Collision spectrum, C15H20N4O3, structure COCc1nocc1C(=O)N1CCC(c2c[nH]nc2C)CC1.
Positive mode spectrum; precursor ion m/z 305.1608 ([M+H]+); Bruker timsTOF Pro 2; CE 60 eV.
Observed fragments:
mz              norm. int. (%)
107.0609        100
95.0610         94
79.0304         91
121.0764        85
94.0656         75
80.0501         66
105.0460        57
132.0563        52
Ion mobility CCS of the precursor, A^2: 173.6
